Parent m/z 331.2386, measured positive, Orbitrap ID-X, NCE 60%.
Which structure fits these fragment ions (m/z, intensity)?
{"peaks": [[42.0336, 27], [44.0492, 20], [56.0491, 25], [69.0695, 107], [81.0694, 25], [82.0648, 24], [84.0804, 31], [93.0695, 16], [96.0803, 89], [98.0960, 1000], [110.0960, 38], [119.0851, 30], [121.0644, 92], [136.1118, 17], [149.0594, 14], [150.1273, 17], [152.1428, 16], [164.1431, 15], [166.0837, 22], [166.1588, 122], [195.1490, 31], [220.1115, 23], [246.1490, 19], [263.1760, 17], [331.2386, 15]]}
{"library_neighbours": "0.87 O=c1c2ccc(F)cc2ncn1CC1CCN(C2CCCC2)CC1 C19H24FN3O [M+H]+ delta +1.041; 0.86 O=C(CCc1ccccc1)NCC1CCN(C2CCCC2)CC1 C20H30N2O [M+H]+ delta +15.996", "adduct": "[M+H]+", "formula": "C20H30N2O2", "precursor_ion": "C20H31N2O2+", "smiles": "Cc1cccc(OCC(=O)NCC2CCN(C3CCCC3)CC2)c1"}
